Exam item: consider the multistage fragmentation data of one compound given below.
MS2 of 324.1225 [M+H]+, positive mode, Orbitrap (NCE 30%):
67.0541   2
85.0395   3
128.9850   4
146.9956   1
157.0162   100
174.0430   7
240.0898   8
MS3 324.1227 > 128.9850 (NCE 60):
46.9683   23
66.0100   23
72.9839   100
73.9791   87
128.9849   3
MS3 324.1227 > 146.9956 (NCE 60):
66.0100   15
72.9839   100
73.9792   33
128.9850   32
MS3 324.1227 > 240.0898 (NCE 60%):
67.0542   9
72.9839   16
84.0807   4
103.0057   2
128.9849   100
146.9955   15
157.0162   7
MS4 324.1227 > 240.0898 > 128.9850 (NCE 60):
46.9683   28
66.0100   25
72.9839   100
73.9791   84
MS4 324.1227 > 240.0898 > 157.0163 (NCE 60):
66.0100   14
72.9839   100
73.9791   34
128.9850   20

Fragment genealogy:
C14H19ClN5O2+ -(C10H17N3O)-> C4H2ClN2O+
C14H19ClN5O2+ -(C3H4N2O)-> C11H15ClN3O+ -(C7H13N)-> C4H2ClN2O+
C14H19ClN5O2+ -(C3H4N2O)-> C11H15ClN3O+ -(C5H9N)-> C6H6ClN2O+
Question: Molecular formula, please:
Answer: C14H18ClN5O2
Question: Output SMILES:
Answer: CCn1ncc(Cl)c1C(=O)NC1CCCC1Oc1cn[nH]c1
